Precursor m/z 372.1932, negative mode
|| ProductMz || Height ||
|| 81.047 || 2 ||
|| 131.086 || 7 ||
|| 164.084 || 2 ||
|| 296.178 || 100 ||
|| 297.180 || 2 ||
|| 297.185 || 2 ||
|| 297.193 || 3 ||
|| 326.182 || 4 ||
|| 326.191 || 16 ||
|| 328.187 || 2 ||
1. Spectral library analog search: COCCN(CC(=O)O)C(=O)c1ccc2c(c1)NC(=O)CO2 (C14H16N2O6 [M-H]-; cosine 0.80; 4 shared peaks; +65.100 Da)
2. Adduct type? [M+HCOO]-
3. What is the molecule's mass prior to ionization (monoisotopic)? 327.1947
4. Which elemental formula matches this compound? C19H25N3O2
5. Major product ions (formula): 296.178 C18H22N3O-, 131.086 C10H11-
6. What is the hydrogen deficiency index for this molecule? 9
7. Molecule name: 2-(3,5-dimethyl-1H-pyrazol-4-yl)-1-[3-(hydroxymethyl)-3-phenylpiperidin-1-yl]ethan-1-one
8. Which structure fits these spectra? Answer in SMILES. Cc1n[nH]c(C)c1CC(=O)N1CCCC(CO)(c2ccccc2)C1
9. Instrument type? Bruker timsTOF Pro 2
10. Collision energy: 20/40/60 eV combined
11. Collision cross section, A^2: 185.4
